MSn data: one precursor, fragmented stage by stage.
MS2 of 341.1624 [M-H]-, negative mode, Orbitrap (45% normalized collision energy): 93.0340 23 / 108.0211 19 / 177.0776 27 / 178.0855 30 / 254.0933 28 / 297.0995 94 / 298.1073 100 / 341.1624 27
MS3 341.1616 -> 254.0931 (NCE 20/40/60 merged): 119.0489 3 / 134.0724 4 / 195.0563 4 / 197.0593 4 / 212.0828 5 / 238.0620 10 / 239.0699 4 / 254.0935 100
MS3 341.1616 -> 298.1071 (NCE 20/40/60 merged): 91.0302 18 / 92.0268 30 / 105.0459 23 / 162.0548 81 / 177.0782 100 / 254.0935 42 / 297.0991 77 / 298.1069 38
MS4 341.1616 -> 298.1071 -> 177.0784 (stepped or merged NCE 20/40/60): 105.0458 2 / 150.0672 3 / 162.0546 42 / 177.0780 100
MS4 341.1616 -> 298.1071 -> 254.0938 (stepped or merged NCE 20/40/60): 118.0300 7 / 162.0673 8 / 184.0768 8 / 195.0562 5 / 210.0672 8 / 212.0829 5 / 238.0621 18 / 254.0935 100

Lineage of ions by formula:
C18H21N4O3- -(C4H9NO)-> C14H12N3O2-
C18H21N4O3- -(C3H7)-> C15H14N4O3- -(C7H5O2)-> C8H9N4O-
C18H21N4O3- -(C3H7)-> C15H14N4O3- -(CH2NO)-> C14H12N3O2-
{"formula": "C18H22N4O3", "smiles": "CC(C)Oc1ccc(C(=O)Nc2nn(C)c3c2C(C)CC(=O)N3)cc1"}
